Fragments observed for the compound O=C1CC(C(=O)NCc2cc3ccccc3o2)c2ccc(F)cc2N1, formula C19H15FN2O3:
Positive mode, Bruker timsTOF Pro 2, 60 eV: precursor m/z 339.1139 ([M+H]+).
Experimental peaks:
[
• 77.039 ... 16
• 90.033 ... 2
• 102.046 ... 3
• 103.053 ... 10
• 103.056 ... 4
• 131.050 ... 100
• 146.041 ... 7
• 164.052 ... 3
]
Ion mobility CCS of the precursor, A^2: 177.2
